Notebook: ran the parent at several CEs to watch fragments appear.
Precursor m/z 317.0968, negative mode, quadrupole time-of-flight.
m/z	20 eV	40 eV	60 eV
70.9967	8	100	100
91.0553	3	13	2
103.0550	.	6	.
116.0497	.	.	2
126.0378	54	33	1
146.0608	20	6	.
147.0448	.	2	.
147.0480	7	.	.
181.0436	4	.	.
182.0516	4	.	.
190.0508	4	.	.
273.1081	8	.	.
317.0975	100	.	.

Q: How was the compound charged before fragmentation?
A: [M-H]-
Q: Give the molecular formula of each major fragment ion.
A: 146.0608 C9H8NO-; 126.0378 C6H8NS-; 91.0553 C7H7-
Q: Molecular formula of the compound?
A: C16H18N2O3S
Q: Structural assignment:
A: CCc1nc(C)c(C(=O)NC(Cc2ccccc2)C(=O)O)s1
